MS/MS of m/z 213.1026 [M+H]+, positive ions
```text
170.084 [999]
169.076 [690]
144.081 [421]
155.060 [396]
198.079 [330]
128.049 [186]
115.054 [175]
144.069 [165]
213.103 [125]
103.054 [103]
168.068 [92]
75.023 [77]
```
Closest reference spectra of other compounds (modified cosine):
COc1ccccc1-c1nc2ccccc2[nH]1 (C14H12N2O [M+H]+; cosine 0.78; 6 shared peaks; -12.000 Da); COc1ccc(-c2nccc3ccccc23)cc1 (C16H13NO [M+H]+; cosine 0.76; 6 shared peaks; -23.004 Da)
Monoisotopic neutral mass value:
212.0950
What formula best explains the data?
C13H12N2O
Which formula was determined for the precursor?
C13H13N2O+
Key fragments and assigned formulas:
170.084 C11H10N2+; 169.076 C11H9N2+; 155.060 C10H7N2+
Is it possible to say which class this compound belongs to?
Alkaloids and derivatives > Harmala alkaloids
Proper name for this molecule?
Harmine
Give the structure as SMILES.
COc1ccc2c(c1)[nH]c1c(C)nccc12
Family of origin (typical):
Nitrariaceae
Instrument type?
Orbitrap ID-X, MSn scans merged into one pseudo-MS2
Collision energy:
merged NCE 20/40/45/60
